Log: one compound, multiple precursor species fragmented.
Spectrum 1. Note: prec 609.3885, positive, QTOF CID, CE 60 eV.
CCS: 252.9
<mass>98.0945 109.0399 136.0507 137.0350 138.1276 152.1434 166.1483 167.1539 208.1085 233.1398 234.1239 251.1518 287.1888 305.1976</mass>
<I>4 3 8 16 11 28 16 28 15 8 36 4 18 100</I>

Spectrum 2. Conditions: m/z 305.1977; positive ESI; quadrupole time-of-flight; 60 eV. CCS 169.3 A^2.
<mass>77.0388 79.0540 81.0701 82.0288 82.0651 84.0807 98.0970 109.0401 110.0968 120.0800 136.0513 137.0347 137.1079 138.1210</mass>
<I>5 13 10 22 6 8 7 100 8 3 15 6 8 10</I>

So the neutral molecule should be 304.1906 from 609.3885 as [2M+H]+, 304.1904 from 305.1977 as [M+H]+.
Q: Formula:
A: C16H24N4O2
Q: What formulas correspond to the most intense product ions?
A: from the [M+H]+ precursor, 136.0513 C6H6N3O+; 109.0401 C5H5N2O+; 82.0288 C4H4NO+; 81.0701 C6H9+; 79.0540 C6H7+
Q: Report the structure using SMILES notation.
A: CCC1CN2CCCCC2CN1C(=O)c1ncc(OC)cn1
